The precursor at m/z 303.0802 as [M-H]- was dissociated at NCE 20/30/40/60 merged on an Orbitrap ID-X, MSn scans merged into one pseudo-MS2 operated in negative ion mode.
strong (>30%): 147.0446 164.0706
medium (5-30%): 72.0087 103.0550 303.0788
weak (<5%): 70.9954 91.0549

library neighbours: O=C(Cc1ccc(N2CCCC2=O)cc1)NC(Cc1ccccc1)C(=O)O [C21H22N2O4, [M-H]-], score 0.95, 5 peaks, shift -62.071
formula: C15H16N2O3S
fragments: 164.0706 C9H10NO2-, 147.0446 C9H7O2-, 103.0550 C8H7-, 91.0549 C7H7-, 72.0087 C2H2NO2-
class: Carboxylic acids and derivatives / Amino acids, peptides, and analogues
smiles: c1(CC(=O)NC(Cc2ccccc2)C(=O)O)csc(C)n1
name: EiM08-15093
